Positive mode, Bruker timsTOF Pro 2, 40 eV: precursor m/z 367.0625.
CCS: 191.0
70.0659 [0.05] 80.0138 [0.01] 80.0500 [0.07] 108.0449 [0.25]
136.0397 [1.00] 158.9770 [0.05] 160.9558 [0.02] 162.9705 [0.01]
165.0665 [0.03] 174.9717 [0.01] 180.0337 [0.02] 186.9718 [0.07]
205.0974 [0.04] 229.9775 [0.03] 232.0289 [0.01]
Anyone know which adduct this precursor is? [M+H]+
Monoisotopic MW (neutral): 366.0538
Assigned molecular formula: C17H16Cl2N2O3
What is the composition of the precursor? C17H17Cl2N2O3+
What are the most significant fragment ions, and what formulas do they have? 205.0974 C11H13N2O2+; 186.9718 C8H5Cl2O+; 165.0665 C8H9N2O2+; 158.9770 C7H5Cl2+; 136.0397 C7H6NO2+; 108.0449 C6H6NO+; 80.0500 C5H6N+; 70.0659 C4H8N+
The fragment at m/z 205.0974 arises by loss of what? C6H4Cl2O
What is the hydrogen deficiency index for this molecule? 10
Candidate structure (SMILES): c1(Cl)ccc(OC2CCN(C(=O)c3cc(C4CC4)no3)C2)cc1Cl
